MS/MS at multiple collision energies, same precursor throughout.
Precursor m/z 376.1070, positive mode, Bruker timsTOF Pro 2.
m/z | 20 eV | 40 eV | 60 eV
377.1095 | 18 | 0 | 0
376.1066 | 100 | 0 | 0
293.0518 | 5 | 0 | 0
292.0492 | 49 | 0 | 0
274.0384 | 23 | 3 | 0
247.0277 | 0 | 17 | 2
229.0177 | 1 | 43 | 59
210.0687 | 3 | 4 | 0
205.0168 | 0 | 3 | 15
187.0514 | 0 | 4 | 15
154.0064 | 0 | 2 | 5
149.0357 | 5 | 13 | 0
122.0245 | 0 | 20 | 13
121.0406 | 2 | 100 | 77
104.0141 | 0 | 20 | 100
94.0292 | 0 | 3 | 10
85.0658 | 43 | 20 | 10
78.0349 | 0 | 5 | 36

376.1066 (C18H19ClN3O4+) is most intense at low collision energy but is overtaken by 104.0141 (C6H2NO+) at high collision energy.
1. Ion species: [M+H]+
2. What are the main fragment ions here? 292.0492 C13H11ClN3O3+, 274.0384 C13H9ClN3O2+, 247.0277 C12H8ClN2O2+, 229.0177 C12H6ClN2O+, 104.0141 C6H2NO+, 85.0658 C5H9O+, 78.0349 C5H4N+
3. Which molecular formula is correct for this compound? C18H18ClN3O4
4. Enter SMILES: NC(=O)c1cccc(C(=O)Nc2cc(Cl)ccc2OCC2CCCO2)n1
5. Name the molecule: N2-{5-chloro-2-[(oxolan-2-yl)methoxy]phenyl}pyridine-2,6-dicarboxamide
